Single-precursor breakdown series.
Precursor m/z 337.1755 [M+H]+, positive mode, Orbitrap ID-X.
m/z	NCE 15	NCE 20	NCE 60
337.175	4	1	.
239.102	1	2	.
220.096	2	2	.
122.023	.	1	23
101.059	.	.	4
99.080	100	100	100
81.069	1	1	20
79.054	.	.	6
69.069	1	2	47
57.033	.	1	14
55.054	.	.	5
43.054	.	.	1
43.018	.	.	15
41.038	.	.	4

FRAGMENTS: 122.023 C6H4NO2+; 99.080 C6H11O+; 81.069 C6H9+; 69.069 C5H9+; 57.033 C3H5O+; 43.018 C2H3O+
FORMULA: C17H24N2O5
SMILES: COC(=O)CCCNC(=O)c1ccc(OCC2CCOCC2)nc1
